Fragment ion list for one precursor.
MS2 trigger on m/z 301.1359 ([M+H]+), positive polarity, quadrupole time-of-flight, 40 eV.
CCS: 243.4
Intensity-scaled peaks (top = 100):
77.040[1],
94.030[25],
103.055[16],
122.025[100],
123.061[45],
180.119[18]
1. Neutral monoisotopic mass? 300.1274
2. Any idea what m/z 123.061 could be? C8H8F+
3. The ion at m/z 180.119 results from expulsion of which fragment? C6H3NO2
4. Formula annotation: C17H17FN2O2
5. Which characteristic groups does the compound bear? amide, phenol, benzene ring, pyridine, aryl fluoride
6. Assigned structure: O=C(c1cccnc1O)N(CCc1cccc(F)c1)C1CC1
7. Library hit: N-cyclopropyl-N-[2-(3-fluorophenyl)ethyl]-2-hydroxypyridine-3-carboxamide
